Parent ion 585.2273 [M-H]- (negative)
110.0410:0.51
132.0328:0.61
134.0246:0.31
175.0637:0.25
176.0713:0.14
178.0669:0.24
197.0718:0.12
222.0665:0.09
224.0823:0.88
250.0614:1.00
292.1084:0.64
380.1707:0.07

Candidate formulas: C25H44ClF5O3S2 (+0.9 ppm), C31H31FN6O5 (+1.0 ppm), C34H31ClN8 (-2.5 ppm), C21H38ClF3N10S2 (-2.9 ppm), C33H37F3O4S (-3.2 ppm); 308 CHNOPSFCl formulas within 5 ppm. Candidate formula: C31H31FN6O5. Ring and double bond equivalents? 19. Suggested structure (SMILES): O=C(NCCN1CCOCC1)c1cc2c(Oc3ccc(NC(=O)C4(C(=O)Nc5ccc(F)cc5)CC4)cc3)ccnc2[nH]1. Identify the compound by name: Tyrosine kinase inhibitor. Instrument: Orbitrap ID-X. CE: NCE 60.
